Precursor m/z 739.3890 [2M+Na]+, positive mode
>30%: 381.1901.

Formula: C19H26N4O3
Fragments: 381.1901 C19H26N4NaO3+
Rdbe: 9
Instrument: Bruker timsTOF Pro 2
Collision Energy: 60 eV
Ccs: 270.6
